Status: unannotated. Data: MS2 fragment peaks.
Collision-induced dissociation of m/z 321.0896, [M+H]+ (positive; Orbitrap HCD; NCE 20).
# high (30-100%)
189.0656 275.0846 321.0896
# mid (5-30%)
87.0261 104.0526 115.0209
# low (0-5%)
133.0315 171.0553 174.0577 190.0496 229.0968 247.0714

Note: [M+H]+ assumed; M = 321.0896 - 1.0073 = 320.0823 Da.
The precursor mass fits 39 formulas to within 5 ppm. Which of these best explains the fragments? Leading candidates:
C15H16N2O4S -2.4 ppm, 100%
C13H10F2N6O2 -3.1 ppm, 85%
C7H18ClFN6O3S -3.3 ppm, 100%
C8H22ClN4O3PS -4.8 ppm, 97%
Equal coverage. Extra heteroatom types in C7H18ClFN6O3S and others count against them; C15H16N2O4S stands (-2.4 ppm, RDBE 9).
Diagnostic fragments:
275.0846 C14H15N2O2S+, loss of formic acid (or H2O + CO) (CH2O2)
189.0656 C10H9N2O2+, loss of C5H8O2S
171.0553 C10H7N2O+, loss of C5H10O3S
133.0315 C5H9O2S+, loss of C10H8N2O2
115.0209 C5H7OS+, loss of C10H10N2O3
104.0526 C4H10NS+, loss of C11H7NO4
87.0261 C4H7S+, loss of C11H10N2O4
Structural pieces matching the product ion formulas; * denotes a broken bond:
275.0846 *C1NC(CN2C(=O)c3ccccc3C2=O)SC1(C)C
189.0656 *NC(*)CN1C(=O)c2ccccc2C1=O
133.0315 *SC(C)(C)C(*)C(=O)O
Correct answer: CC1(C)SC(CN2C(=O)c3ccccc3C2=O)NC1C(=O)O with formula C15H16N2O4S
